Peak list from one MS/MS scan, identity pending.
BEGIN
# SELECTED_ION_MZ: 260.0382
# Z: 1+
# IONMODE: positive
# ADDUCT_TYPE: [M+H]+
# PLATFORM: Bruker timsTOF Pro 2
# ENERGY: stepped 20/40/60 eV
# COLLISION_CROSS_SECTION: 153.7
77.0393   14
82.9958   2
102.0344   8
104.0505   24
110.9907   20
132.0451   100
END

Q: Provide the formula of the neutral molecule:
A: C13H9NO3S
Q: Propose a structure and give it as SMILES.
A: O=C(OCc1nc2ccccc2o1)c1ccsc1
Q: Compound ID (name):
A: (1,3-benzoxazol-2-yl)methyl thiophene-3-carboxylate
